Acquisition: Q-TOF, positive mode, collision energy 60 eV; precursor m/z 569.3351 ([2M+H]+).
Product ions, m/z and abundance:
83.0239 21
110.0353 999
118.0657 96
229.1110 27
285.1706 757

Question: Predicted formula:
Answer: C16H20N4O
Question: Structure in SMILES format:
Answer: Cn1ncc(C(=O)N2CC(C(C)(C)C)c3ccccc32)n1
